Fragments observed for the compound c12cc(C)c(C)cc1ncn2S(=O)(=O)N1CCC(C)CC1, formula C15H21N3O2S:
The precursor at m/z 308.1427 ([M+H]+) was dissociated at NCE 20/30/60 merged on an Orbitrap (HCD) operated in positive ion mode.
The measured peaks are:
data = [
    (308.1426, 1000),
    (244.1807, 68),
    (162.0581, 44),
    (146.0835, 67),
    (98.0961, 398),
    (69.0695, 85),
    (56.0492, 253),
    (42.0337, 121)
]
